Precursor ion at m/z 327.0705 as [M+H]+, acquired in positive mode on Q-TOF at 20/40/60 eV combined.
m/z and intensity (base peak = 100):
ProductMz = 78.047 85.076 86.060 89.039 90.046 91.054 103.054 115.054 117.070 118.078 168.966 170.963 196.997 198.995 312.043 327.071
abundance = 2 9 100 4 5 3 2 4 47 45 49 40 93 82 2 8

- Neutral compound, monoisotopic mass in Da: 326.0630
- Which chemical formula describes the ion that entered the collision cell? C14H20BrN2O2+
- Give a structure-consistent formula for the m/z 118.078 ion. C9H10+
- What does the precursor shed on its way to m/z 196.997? C5H10N2O2
- Candidate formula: C14H19BrN2O2
- Number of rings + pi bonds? 6
- Present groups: amide; benzene ring; aryl bromide
- Connectivity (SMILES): O=C(NCCCC(N)=O)C(C)(C)c1ccc(Br)cc1
